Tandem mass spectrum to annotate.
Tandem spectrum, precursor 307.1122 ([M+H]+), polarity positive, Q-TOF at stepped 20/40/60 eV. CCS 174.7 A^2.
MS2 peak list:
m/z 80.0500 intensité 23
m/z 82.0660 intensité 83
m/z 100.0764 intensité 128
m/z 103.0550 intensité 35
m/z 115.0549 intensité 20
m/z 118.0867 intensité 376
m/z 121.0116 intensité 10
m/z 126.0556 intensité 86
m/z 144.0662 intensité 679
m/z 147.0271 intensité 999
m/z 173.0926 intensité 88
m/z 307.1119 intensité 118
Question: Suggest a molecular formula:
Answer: C15H18N2O3S
Question: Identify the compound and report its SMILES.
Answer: s1c(CNC(=O)N2CC(O)CC2CO)cc2ccccc12
